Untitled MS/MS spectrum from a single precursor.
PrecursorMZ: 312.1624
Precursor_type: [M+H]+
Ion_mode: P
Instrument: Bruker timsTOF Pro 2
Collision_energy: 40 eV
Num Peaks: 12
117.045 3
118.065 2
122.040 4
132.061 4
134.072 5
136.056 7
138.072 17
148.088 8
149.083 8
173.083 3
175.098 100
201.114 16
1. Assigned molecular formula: C17H18FN5
2. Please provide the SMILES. Cc1nnc(N2CCN(c3ccc(F)cc3)CC2)c(C#N)c1C
